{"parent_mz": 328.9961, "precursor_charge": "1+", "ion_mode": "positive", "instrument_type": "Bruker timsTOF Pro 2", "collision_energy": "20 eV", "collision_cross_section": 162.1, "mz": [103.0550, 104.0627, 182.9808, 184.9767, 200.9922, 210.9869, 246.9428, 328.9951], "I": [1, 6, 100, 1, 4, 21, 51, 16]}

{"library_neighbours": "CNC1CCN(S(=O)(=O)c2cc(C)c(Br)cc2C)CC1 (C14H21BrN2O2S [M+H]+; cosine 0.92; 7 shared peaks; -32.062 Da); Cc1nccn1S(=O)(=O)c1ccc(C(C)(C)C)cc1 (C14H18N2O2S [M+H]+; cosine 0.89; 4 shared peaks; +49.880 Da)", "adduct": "[M+H]+", "formula": "C12H13BrN2O2S", "smiles": "Cc1ccn(S(=O)(=O)c2cc(Br)c(C)cc2C)n1"}
